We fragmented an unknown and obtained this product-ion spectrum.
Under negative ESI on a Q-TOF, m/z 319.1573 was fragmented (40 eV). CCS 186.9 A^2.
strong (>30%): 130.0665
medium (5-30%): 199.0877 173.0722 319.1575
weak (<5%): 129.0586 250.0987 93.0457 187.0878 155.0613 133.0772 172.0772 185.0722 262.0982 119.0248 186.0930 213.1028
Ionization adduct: [M-H]-
What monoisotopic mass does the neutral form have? 320.1637
Ion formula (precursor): C19H19N4O-
Major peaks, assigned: 199.0877 C12H11N2O-; 173.0722 C10H9N2O-; 130.0665 C9H8N-; 129.0586 C9H7N-; 93.0457 C5H5N2-
Calculated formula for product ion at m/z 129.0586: C9H7N-
Which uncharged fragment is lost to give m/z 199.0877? C7H8N2
From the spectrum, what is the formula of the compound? C19H20N4O
How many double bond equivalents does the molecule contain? 12
Which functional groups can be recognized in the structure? amide, benzene ring, indole, piperidine
Molecular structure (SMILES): Cc1ccc2cc(C(=O)N3CCC(c4ccnnc4)CC3)[nH]c2c1
